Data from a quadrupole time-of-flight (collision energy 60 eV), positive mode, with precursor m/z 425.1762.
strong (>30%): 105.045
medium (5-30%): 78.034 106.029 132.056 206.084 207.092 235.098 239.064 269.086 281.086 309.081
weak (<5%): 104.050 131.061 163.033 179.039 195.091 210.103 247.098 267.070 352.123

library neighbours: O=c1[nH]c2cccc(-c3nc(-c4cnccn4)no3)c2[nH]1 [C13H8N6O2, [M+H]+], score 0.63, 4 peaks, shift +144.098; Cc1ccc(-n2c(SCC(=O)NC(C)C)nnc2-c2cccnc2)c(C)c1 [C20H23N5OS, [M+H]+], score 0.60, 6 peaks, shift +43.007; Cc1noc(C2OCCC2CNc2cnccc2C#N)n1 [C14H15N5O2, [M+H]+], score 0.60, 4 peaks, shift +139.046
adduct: [M+H]+
formula: C21H24N6O2S
fragments: 269.086 C14H13N4S+; 235.098 C14H11N4+; 78.034 C5H4N+
rdbe: 13
smiles: Cc1ccccc1-n1c(SCC(=O)NC(C)C(=O)N(C)C)nnc1-c1ccncc1
